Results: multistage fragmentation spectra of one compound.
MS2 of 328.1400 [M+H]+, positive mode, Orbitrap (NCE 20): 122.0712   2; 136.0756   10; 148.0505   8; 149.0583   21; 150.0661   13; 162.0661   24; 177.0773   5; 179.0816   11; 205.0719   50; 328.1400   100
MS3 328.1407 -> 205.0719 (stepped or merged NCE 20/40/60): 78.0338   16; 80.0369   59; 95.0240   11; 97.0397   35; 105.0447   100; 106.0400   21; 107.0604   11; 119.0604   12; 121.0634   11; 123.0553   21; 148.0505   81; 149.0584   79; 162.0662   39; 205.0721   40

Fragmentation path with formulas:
C16H18N5O3+ -(C7H9NO)-> C9H9N4O2+
FORMULA: C16H17N5O3
SMILES: CC1(c2cnccn2)NC(=O)N(Cc2noc3c2CCCC3)C1=O
